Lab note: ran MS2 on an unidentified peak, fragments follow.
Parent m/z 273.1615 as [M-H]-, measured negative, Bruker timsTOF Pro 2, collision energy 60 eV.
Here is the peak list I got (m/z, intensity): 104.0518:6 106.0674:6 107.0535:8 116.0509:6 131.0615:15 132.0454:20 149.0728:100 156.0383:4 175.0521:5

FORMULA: C16H22N2O2
SMILES: Cc1ccc(C(N)=O)cc1NC(=O)C1C(C)(C)C1(C)C
